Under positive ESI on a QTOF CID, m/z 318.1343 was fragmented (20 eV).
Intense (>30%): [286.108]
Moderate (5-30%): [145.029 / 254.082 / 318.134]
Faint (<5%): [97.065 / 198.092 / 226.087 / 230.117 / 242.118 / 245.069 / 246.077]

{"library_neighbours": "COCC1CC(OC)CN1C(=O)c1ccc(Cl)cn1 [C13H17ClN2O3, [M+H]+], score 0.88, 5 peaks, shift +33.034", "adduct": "[M+H]+", "neutral_mass": "317.1263", "formula": "C17H19NO5", "fragments": "286.108 C16H16NO4+; 254.082 C15H12NO3+; 145.029 C9H5O2+", "neutral_losses": "CH4O (methanol) to 286.108", "smiles": "COCC1CC(OC)CN1C(=O)c1cc2ccccc2c(=O)o1", "name": "3-[(2S,4S)-4-methoxy-2-(methoxymethyl)pyrrolidine-1-carbonyl]-1H-isochromen-1-one"}
